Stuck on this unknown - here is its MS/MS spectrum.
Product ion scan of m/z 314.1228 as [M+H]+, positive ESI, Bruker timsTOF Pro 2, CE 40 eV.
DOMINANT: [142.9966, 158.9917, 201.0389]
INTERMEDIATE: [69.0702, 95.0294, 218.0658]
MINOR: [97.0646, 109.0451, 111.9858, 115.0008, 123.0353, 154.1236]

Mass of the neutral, [M+H]+ basis: 314.1228 - 1.0073 = 313.1155 Da
The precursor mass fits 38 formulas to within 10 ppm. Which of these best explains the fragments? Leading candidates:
C14H19NO7 -2.0 ppm, 88%
C15H20FNO3S +2.3 ppm, 100%
C9H21FN5O2PS +5.6 ppm, 99%
Highest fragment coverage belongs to C15H20FNO3S, which deviates by +2.3 ppm and has RDBE 6.
Working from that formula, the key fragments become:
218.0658 C9H13FNO2S+, loss of C6H8O
201.0389 C9H10FO2S+, loss of C6H11NO
158.9917 C6H4FO2S+, loss of C9H17NO
142.9966 C6H4FOS+, loss of C9H17NO2
97.0646 C6H9O+, loss of C9H12FNO2S
95.0294 C6H4F+, loss of C9H17NO3S
69.0702 C5H9+, loss of C10H12FNO3S
Cleavage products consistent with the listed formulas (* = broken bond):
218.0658 *NCCCS(=O)(=O)c1cccc(F)c1
201.0389 *CCCS(=O)(=O)c1cccc(F)c1
158.9917 *S(=O)(=O)c1cccc(F)c1
97.0646 *C(=O)C1CCCC1
Correct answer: c1(S(=O)(=O)CCCNC(=O)C2CCCC2)cccc(F)c1 with formula C15H20FNO3S
